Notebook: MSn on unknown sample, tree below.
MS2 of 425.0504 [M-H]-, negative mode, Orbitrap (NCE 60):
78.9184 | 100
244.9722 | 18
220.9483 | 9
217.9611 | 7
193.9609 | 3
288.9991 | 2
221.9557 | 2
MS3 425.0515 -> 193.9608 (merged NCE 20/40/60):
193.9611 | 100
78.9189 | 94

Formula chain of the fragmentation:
C21H18BrN2O3- -(C13H13NO3)-> C8H5BrN-
Q: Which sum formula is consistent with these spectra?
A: C21H19BrN2O3
Q: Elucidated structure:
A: O=C(c1c[nH]c2ccc(Br)cc12)C1CCCN1C(=O)OCc1ccccc1
